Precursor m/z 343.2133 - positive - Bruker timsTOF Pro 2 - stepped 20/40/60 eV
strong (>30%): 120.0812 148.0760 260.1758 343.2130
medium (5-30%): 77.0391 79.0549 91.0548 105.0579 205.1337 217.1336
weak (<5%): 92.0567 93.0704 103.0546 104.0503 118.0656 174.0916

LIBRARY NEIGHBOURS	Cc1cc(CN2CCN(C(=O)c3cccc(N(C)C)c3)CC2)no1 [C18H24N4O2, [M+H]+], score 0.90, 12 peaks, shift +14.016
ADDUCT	[M+H]+
NEUTRAL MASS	342.2056
FORMULA	C19H26N4O2
FRAGMENTS	260.1758 C15H22N3O+; 217.1336 C13H17N2O+; 205.1337 C12H17N2O+; 148.0760 C9H10NO+; 120.0812 C8H10N+; 105.0579 C7H7N+; 79.0549 C6H7+; 77.0391 C6H5+
SMILES	C1CCN(Cc2cc(C)on2)CCN1C(=O)c1cccc(N(C)C)c1
NAME	N,N-dimethyl-3-{4-[(5-methyl-1,2-oxazol-3-yl)methyl]-1,4-diazepane-1-carbonyl}aniline
